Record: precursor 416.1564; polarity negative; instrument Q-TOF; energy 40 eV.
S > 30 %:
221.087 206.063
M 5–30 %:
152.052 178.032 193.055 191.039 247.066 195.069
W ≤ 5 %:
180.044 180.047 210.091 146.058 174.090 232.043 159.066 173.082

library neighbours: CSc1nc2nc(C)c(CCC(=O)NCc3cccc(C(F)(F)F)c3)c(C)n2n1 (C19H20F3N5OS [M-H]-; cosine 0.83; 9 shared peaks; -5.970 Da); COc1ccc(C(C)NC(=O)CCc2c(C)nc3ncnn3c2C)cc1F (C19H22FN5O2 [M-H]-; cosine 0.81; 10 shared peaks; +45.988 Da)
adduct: [M-H]-
candidate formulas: C20H30ClFNO3P (+0.2 ppm), C20H24FN5O2S (+0.5 ppm), C15H28FNO11 (-2.3 ppm), C13H27ClF2N7O2P (+3.9 ppm), C27H25ClFN (-5.5 ppm); 132 CHNOPSFCl formulas within 10 ppm
formula: C20H24FN5O2S
smiles: COc1ccc(C(C)NC(=O)CCc2c(C)nc3nc(SC)nn3c2C)cc1F
